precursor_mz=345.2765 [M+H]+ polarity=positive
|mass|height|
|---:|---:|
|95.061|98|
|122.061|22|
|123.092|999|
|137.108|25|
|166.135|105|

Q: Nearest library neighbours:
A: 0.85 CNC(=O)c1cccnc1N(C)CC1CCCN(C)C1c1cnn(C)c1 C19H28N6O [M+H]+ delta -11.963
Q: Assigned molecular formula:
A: C19H32N6
Q: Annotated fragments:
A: 166.135 C9H16N3+, 123.092 C7H11N2+, 95.061 C5H7N2+
Q: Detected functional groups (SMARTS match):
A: tertiary amine, piperidine, pyrazole
Q: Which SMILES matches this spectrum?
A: CCn1cc(CCN(C)CC2CCCN(C)C2c2ccnn2C)cn1
Q: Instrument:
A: Bruker timsTOF Pro 2
Q: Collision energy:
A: 40 eV
Q: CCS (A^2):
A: 181.9
